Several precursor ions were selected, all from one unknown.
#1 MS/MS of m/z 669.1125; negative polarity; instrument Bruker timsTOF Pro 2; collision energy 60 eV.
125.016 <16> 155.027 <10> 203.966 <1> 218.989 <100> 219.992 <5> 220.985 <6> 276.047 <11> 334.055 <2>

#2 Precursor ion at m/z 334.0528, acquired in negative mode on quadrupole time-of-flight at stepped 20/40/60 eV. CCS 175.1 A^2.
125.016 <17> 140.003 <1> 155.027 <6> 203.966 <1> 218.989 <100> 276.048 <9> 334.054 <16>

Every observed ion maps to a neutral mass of 335.0599 from 669.1125 as [2M-H]-, 335.0601 from 334.0528 as [M-H]-.
Q: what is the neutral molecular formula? C13H18ClNO5S
Exercise: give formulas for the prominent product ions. from the [2M-H]- precursor, 276.047 C11H15ClNO3S-; 218.989 C8H8ClO3S-; 155.027 C8H8ClO-; 125.016 C7H6Cl-
Propose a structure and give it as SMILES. CCCN(CC(=O)O)S(=O)(=O)c1cc(Cl)c(OC)cc1C
